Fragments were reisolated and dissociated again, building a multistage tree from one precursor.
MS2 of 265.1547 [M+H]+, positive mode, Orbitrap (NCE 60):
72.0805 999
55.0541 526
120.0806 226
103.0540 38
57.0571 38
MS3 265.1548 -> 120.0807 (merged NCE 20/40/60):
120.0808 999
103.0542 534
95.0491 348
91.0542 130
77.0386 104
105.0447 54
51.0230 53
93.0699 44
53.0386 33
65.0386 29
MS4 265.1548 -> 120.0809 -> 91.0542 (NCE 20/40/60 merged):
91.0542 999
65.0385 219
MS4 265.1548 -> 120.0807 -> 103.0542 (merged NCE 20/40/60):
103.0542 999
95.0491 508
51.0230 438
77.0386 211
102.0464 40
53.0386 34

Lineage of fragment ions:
C14H21N2O3+ -(C6H11NO3)-> C8H10N+ -(CH3N)-> C7H7+
C14H21N2O3+ -(C6H11NO3)-> C8H10N+ -(H3N)-> C8H7+
Formula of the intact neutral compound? C14H20N2O3
Inferred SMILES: CC(C)C(N)C(=O)NC(Cc1ccccc1)C(=O)O
Assigned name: H-val-phe-oh
